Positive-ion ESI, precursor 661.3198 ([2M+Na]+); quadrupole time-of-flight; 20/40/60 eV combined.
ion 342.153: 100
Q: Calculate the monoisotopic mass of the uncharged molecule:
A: 319.1644
Q: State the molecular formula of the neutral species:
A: C15H21N5O3
Q: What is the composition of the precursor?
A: C30H42N10NaO6+
